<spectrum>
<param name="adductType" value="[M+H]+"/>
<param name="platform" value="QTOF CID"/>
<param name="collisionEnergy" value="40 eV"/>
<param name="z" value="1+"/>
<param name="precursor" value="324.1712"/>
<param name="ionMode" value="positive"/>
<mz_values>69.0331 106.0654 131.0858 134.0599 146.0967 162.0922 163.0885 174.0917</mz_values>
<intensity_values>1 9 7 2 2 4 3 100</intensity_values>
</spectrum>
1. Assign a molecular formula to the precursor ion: C19H22N3O2+
2. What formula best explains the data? C19H21N3O2
3. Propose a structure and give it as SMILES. c1cc(N2CCCC2=O)ccc1CNC(=O)CCc1cccnc1
